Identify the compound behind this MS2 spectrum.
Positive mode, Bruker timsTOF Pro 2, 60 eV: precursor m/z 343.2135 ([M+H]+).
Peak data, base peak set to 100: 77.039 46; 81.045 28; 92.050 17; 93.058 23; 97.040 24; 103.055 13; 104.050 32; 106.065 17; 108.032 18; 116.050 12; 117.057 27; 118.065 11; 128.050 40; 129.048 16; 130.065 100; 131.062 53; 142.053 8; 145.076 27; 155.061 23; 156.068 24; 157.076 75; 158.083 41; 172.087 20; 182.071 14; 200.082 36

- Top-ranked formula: C19H26N4O2
- Common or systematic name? 3-(3-methyl-1-phenyl-1H-pyrazol-4-yl)-1-(2,2,5,5-tetramethyloxolan-3-yl)urea
- Elucidated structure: Cc1nn(-c2ccccc2)cc1NC(=O)NC1CC(C)(C)OC1(C)C
